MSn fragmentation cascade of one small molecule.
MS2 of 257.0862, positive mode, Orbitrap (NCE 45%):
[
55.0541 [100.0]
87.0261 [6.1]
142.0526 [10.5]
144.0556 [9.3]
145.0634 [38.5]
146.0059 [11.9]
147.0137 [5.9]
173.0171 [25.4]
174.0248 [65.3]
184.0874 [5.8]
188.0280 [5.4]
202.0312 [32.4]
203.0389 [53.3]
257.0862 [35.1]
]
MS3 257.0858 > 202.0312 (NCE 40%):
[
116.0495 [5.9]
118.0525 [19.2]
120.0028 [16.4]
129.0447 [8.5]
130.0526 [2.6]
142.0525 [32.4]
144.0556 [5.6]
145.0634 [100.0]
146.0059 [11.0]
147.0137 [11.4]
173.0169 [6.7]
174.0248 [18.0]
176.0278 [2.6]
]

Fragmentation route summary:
C13H13N4S+ -(C4H7)-> C9H6N4S+
adduct	[M+H]+
formula	C13H12N4S
smiles	c12nc(SCC(=C)C)nnc1c1ccccc1[nH]2
name	Rbin-1
